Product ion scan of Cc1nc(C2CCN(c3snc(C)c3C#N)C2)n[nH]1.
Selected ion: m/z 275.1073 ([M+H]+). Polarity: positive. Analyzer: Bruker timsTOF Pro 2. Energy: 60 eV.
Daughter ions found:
LARGE, over 30%: 83.9913,110.0719 [C5H8N3+],111.0021 [C4H3N2S+],124.0878 [C6H10N3+],152.0285 [C6H6N3S+]. MEDIUM, 5 to 30%: 78.0348,79.0300 [C4H3N2+],84.0568 [C3H6N3+],96.0560 [C4H6N3+],105.0452 [C6H5N2+],122.0718 [C6H8N3+],125.0175 [C5H5N2S+].
